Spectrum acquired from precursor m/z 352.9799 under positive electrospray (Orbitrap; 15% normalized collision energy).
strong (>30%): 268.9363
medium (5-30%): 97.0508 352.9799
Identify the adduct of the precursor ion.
[M+H]+
Monoisotopic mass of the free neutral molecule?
351.9727
Elemental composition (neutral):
C13H10BrClN4O
Structural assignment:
Clc1cc(Br)ccc1-c1ccc(CNc2ncn[nH]2)o1
